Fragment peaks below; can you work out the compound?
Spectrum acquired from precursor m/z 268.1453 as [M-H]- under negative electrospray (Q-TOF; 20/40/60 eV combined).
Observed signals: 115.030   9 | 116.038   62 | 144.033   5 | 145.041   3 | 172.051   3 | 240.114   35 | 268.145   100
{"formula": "C16H19N3O", "smiles": "c1c(C(=O)N2CCCC2C2CCC2)ccc2[nH]cnc12"}
